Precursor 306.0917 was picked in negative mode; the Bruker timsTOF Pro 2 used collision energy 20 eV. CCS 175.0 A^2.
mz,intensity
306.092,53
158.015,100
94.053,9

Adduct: [M-H]-
Candidate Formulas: C14H17N3O3S (-0.3 ppm), C12H19F2N3S2 (+0.4 ppm), C14H15ClFN5 (-3.3 ppm), C12H22NO4PS (-5.7 ppm); 47 CHNOPSFCl formulas within 10 ppm
Formula: C14H17N3O3S
Fragments: 158.015 C5H6N2O2S-, 94.053 C5H6N2-
Smiles: COc1ccc2c(c1)CCN2S(=O)(=O)c1c(C)n[nH]c1C
